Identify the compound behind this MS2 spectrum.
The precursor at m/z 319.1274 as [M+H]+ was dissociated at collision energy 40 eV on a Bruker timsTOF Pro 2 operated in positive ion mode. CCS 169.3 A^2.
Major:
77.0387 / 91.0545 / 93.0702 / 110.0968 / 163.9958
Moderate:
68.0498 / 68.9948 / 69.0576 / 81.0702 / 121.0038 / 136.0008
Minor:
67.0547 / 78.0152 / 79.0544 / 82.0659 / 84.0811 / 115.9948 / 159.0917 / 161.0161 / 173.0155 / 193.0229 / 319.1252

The [M+H]+ assignment implies a neutral mass of 319.1274 - 1.0073 = 318.1201 Da.
Tolerance 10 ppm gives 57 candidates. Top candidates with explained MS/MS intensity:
C10H19N6O4P -1.3 ppm, 95%
C14H17F3N2O3 +3.1 ppm, 100%
C12H14N8O3 +3.9 ppm, 96%
Discriminating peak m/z 68.9948: C14H17F3N2O3 explains as CF3+; C12H14N8O3 has no candidate.
On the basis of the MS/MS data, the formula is C14H17F3N2O3 (+3.1 ppm; 6 rings and double bonds).
Interpreting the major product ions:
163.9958 C5HF3NO2+, loss of C9H17NO
110.0968 C7H12N+, loss of C7H6F3NO3
93.0702 C7H9+, loss of C7H9F3N2O3
91.0545 C7H7+, loss of C7H11F3N2O3
77.0387 C6H5+, loss of C8H13F3N2O3
68.9948 CF3+, loss of C13H18N2O3
68.0498 C4H6N+, loss of C10H12F3NO3
Substructure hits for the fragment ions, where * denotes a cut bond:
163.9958 *C(=O)c1conc1C(F)(F)F
110.0968 *C1CC2(CCN(*)C2)C1
68.9948 *C(F)(F)F
Annotation: CCOC1CC2(CCN(C(=O)c3conc3C(F)(F)F)C2)C1, C14H17F3N2O3
